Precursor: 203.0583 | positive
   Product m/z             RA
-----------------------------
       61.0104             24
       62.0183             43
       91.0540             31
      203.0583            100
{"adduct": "[M+Na]+", "formula": "C12H8N2", "class": "Organoheterocyclic compounds / Phenanthrolines", "groups": "benzene ring; pyridine", "smiles": "c1cnc2c(c1)ccc1cccnc12", "name": "1,10-phenanthroline", "instrument": "Orbitrap ID-X", "collision_energy": "NCE 30"}
